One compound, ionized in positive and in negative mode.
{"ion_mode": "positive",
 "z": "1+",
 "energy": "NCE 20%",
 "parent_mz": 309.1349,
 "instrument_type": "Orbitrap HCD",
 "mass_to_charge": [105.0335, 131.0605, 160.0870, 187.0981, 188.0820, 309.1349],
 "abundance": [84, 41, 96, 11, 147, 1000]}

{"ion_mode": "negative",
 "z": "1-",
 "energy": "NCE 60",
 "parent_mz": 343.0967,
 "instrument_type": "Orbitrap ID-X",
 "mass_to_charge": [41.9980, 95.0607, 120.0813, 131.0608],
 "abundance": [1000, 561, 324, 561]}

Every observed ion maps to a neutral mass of 308.1276 from 309.1349 as [M+H]+, 308.1273 from 343.0967 as [M+Cl]-.
What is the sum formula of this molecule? C17H16N4O2
Product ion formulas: from the [M+Cl]- precursor, 41.9980 CNO-
Canonical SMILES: NC(=O)Cn1c(CNC(=O)c2ccccc2)nc2ccccc21
